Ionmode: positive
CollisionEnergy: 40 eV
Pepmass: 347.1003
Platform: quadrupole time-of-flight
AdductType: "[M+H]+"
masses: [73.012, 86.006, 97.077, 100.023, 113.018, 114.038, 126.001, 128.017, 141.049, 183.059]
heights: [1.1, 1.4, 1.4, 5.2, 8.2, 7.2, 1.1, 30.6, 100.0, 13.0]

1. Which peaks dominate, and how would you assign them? 183.059 C8H11N2OS+, 141.049 C6H9N2S+, 113.018 C4H5N2S+, 100.023 C4H6NS+
2. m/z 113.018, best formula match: C4H5N2S+
3. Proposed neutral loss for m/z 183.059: C8H8N2S
4. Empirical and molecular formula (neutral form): C16H18N4OS2
5. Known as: N-(4-{[(3-cyano-4,6-dimethylpyridin-2-yl)sulfanyl]methyl}-1,3-thiazol-2-yl)-N-ethylacetamide
6. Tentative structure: c1(N(CC)C(C)=O)nc(CSc2nc(C)cc(C)c2C#N)cs1
